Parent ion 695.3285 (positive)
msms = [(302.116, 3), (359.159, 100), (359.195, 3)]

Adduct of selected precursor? [2M+Na]+. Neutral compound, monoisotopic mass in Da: 336.1699. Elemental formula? C18H20N6O. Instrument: Bruker timsTOF Pro 2. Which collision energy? 60 eV. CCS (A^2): 270.7.
